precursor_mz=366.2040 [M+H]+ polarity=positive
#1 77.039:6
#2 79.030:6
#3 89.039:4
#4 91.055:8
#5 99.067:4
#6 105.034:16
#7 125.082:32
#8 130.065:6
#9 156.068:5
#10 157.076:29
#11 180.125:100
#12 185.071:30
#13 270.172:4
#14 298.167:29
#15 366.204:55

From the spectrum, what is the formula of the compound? C19H23N7O. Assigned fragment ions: 298.167 C16H20N5O+, 185.071 C11H9N2O+, 180.125 C8H14N5+, 157.076 C10H9N2+, 125.082 C5H9N4+, 105.034 C7H5O+, 91.055 C7H7+, 79.030 C4H3N2+. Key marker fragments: 105.034 = benzoyl, 91.055 = benzyl/tropylium, 77.039 = phenyl. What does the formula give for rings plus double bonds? 12. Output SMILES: C1CC(c2nc(=N)n(C)[nH]2)CCN1C(=O)c1ccc(Cn2cccn2)cc1. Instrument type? Bruker timsTOF Pro 2. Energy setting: 20/40/60 eV combined. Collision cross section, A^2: 193.6.
